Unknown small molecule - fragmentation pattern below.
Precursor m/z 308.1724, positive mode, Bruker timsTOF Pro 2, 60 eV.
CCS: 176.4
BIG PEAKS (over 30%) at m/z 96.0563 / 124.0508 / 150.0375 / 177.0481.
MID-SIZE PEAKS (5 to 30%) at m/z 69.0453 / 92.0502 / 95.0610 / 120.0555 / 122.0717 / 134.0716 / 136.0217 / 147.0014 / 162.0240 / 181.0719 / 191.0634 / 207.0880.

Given [M+H]+, one obtains M = 308.1724 - 1.0073 = 307.1651 Da.
Formula: C14H21N5O3, +2.2 ppm, RDBE 7 (one of 14 candidates at 10 ppm).
Reading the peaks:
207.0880 C9H11N4O2+, loss of C5H11NO
92.0502 C6H6N+, loss of C8H16N4O3
Fragment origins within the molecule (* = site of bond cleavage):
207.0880 *C(C)n1cnc2c1c(=O)n(C)c(=O)n2C
This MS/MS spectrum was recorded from CC(C(=O)NC(C)(C)C)n1cnc2c1c(=O)n(C)c(=O)n2C, which has the formula C14H21N5O3.
